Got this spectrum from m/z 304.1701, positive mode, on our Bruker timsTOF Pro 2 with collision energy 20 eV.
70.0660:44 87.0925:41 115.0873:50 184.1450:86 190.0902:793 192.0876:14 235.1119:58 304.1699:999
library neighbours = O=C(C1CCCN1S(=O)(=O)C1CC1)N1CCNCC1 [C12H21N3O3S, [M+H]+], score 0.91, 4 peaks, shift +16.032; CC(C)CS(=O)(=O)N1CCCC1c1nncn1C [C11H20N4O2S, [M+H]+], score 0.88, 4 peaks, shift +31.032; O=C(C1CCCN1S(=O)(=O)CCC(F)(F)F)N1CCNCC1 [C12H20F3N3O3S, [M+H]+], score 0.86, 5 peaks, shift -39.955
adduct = [M+H]+
candidate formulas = C9H24F2N5O2P (-2.5 ppm), C10H24ClF2N5O (-3.0 ppm), C13H25N3O3S (+3.8 ppm), C8H23F2N7OS (-8.1 ppm); 21 CHNOPSFCl formulas within 10 ppm
formula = C13H25N3O3S
groups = amide, secondary amine, sulfonamide, piperazine, pyrrolidine
name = 1-[1-(2-methylpropanesulfonyl)pyrrolidine-2-carbonyl]piperazine
smiles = CC(C)CS(=O)(=O)N1CCCC1C(=O)N1CCNCC1
